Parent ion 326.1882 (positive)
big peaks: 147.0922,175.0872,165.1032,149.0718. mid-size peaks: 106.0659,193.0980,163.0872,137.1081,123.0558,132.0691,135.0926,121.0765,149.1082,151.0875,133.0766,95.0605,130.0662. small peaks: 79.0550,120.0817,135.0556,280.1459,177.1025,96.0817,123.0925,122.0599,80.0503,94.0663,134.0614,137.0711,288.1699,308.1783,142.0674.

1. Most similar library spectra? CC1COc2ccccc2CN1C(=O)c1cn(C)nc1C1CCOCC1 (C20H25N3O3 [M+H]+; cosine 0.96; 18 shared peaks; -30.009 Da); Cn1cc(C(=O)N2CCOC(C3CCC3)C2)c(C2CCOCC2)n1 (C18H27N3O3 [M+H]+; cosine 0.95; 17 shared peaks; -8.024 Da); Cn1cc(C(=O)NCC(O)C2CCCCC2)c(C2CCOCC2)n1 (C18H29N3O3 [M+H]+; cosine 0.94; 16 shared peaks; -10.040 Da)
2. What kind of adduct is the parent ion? [M+H]+
3. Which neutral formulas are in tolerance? C16H24FN3O3 (+2.3 ppm), C14H26F3N3S (+3.0 ppm), C14H21F2N7 (-5.3 ppm), C10H25FN7O2P (+5.5 ppm), C14H32NO3PS (-9.6 ppm); 27 CHNOPSFCl formulas within 10 ppm
4. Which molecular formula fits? C16H24FN3O3
5. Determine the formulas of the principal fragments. 147.0922 C9H11N2+; 123.0558 C6H7N2O+; 121.0765 C7H9N2+; 106.0659 C4H9FNO+; 95.0605 C5H7N2+
6. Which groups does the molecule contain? amide, alcohol, piperidine, pyrazole
7. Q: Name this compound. {3-fluoro-1-[1-methyl-3-(oxan-4-yl)-1H-pyrazole-4-carbonyl]piperidin-3-yl}methanol
8. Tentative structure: Cn1cc(C(=O)N2CCCC(F)(CO)C2)c(C2CCOCC2)n1
9. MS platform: Bruker timsTOF Pro 2
10. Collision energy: 40 eV
11. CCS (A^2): 172.8
